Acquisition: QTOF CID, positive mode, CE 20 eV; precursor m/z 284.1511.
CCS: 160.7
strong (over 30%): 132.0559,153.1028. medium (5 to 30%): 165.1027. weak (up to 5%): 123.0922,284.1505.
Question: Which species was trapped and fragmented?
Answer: [M+H]+
Question: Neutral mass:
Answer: 283.1433
Question: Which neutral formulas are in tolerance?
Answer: C15H17N5O (+1.8 ppm), C12H18FN5O2 (-2.2 ppm), C9H19F2N5O3 (-6.3 ppm), C10H17F4N5 (+6.4 ppm); 16 CHNOPSFCl formulas within 10 ppm
Question: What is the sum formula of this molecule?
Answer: C15H17N5O
Question: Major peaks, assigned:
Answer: 165.1027 C9H13N2O+; 153.1028 C8H13N2O+; 132.0559 C7H6N3+
Question: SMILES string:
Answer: Cn1nccc1C1OCCC1CNc1ncccc1C#N
